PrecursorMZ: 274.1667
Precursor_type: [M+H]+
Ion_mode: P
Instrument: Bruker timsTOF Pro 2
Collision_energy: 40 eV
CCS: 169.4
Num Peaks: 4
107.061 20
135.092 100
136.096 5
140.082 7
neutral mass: 273.1590
formula: C14H19N5O
rdbe: 8
groups: methoxy; aniline nitrogen; pyrazole; pyrimidine
smiles: COc1nc(C)cc(NCc2cnn3c2CCCC3)n1
name: 2-methoxy-6-methyl-N-({4H,5H,6H,7H-pyrazolo[1,5-a]pyridin-3-yl}methyl)pyrimidin-4-amine
